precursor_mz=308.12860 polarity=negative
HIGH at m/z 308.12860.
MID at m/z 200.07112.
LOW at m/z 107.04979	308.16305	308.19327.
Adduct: [M-H]-
Neutral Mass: 309.1365
Formula: C19H19NO3
Smiles: O=c1c(CCCOCc2ccccc2)c(O)[nH]c2ccccc12
Instrument: Orbitrap ID-X
Collision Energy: 20% (normalized)
